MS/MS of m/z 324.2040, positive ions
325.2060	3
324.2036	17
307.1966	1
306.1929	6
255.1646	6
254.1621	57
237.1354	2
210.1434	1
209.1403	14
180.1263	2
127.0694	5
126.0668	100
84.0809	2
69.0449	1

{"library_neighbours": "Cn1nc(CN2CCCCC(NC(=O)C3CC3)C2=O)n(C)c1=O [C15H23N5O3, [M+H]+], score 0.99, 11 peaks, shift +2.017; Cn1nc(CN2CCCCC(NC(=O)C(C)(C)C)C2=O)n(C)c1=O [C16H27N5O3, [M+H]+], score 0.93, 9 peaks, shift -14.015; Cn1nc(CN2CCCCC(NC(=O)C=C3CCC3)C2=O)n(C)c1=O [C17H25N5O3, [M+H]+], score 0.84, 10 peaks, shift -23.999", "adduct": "[M+H]+", "candidate_formulas": "C12H26FN5O4 (-0.5 ppm), C15H25N5O3 (+3.0 ppm), C10H26ClN9O (+5.7 ppm), C9H26N9O2P (+6.2 ppm); 15 CHNOPSFCl formulas within 10 ppm", "formula": "C15H25N5O3", "rdbe": "6", "name": "N-{1-[(1,4-dimethyl-5-oxo-4,5-dihydro-1H-1,2,4-triazol-3-yl)methyl]-2-oxoazepan-3-yl}-2-methylpropanamide", "smiles": "CC(C)C(=O)NC1CCCCN(Cc2nn(C)c(=O)n2C)C1=O", "instrument": "Bruker timsTOF Pro 2", "collision_energy": "20/40/60 eV combined", "ccs": "175.4"}
